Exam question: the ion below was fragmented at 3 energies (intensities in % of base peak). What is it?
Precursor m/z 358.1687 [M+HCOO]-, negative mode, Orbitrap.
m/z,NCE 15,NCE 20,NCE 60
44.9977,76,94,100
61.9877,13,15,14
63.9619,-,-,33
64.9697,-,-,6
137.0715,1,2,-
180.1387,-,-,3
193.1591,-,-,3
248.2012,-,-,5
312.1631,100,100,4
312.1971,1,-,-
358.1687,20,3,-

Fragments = 312.1631 C16H26NO3S-; 63.9619 O2S-
Formula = C16H27NO3S
Smiles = O=C(NC1CCS(=O)(=O)CC1)C1CCC2CCCCC2C1
